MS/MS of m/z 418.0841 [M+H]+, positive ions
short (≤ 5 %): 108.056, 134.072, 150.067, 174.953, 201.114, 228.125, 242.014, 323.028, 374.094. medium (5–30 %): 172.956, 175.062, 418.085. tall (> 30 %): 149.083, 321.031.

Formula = C19H17Cl2N5O2
Smiles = Cc1nc2ccc(NC(=O)C3CCCN3C(=O)c3ccc(Cl)c(Cl)c3)cn2n1
Name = 1-(3,4-dichlorobenzoyl)-N-{2-methyl-[1,2,4]triazolo[1,5-a]pyridin-6-yl}pyrrolidine-2-carboxamide
Instrument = Bruker timsTOF Pro 2
Collision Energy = 40 eV
Ccs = 206.3
